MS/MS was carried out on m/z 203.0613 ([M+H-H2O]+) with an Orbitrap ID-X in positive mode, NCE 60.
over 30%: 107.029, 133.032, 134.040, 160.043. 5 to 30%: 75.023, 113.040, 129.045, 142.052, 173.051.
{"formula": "C11H9FN2O2", "neutral_losses": "CH2O (formaldehyde) to 173.051", "groups": "carboxylic acid, benzene ring, pyrazole, aryl fluoride", "smiles": "Cc1cc(C(=O)O)nn1-c1ccc(F)cc1"}
